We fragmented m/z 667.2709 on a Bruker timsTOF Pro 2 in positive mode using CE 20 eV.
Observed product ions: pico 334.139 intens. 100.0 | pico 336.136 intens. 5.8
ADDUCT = [2M+H]+
NEUTRAL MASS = 333.1311
FORMULA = C17H20FN3OS
